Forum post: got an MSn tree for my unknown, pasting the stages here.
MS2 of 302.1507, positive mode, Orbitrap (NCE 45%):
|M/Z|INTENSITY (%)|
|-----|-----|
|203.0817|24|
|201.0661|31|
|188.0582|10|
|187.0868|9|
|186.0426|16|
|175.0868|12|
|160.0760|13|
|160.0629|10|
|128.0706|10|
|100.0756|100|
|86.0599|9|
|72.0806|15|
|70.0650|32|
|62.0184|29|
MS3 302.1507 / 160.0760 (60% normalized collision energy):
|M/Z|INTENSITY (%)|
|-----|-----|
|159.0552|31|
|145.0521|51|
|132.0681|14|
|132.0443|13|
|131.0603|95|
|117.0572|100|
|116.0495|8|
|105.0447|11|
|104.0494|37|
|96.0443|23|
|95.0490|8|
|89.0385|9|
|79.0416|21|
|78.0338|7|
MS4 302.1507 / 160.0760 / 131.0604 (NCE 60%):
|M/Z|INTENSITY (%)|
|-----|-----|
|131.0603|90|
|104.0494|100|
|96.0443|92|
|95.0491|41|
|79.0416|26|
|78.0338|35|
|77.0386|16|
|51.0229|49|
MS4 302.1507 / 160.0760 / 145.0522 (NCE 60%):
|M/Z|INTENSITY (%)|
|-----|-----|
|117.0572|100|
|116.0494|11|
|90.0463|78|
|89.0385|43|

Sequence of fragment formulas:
C16H20N3O3+, minus C6H10N2O2 gives C10H10NO+, minus CH3 gives C9H7NO+
ADDUCT	[M+H]+
FORMULA	C16H19N3O3
SMILES	COc1ccc(NC(=O)C2CN(C)CCO2)c2cccnc12
